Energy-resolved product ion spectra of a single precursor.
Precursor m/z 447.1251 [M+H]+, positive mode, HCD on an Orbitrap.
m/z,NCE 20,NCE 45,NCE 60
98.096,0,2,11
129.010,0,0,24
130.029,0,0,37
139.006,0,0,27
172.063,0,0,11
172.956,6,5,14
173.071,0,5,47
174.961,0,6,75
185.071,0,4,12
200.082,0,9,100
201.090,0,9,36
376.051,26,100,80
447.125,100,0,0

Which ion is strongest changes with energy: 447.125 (C21H24ClN4O3S+) at the low end, 200.082 (C11H10N3O+) at the high end.
What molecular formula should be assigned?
C21H23ClN4O3S
Structure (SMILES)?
O=c1c2ccccc2c(CNS(=O)(=O)c2cccc(Cl)c2)nn1CCN1CCCC1
